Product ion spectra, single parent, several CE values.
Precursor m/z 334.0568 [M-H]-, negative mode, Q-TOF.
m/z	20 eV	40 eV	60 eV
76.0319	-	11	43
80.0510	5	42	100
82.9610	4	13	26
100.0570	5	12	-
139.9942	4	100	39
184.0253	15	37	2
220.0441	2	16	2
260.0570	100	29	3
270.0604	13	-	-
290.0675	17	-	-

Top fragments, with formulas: 290.0675 C12H14F2NO3S-; 270.0604 C12H13FNO3S-; 220.0441 C11H10NO2S-; 139.9942 C6H4O2S-; 100.0570 C5H7FN-; 80.0510 C5H6N-; 76.0319 C6H4-. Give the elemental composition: C13H15F2NO5S. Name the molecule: 5-[(3,3-difluoro-1-methylcyclobutyl)sulfamoyl]-2-methoxybenzoic acid. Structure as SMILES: COc1ccc(S(=O)(=O)NC2(C)CC(F)(F)C2)cc1C(=O)O.
